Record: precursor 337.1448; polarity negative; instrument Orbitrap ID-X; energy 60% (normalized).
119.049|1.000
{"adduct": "[M-H]-", "candidate_formulas": "C21H22O4 (+0.8 ppm), C13H23F5O4 (+1.3 ppm), C14H28ClN2O3P (-1.6 ppm), C13H26N2O6S (+2.7 ppm), C15H23N4O3P (+3.8 ppm); 24 CHNOPSFCl formulas within 5 ppm", "formula": "C21H22O4", "precursor_ion": "C21H21O4-", "class": "Phenylpropanoids and polyketides / Linear 1,3-diarylpropanoids", "np_class": "Shikimates and Phenylpropanoids / Flavonoids", "groups": "ketone; phenol; methoxy; benzene ring; prenyl", "smiles": "COc1ccc(C(=O)C=Cc2ccc(O)cc2)c(O)c1CC=C(C)C", "name": "4-Hydroxyderricin", "main_genus": "Angelica"}
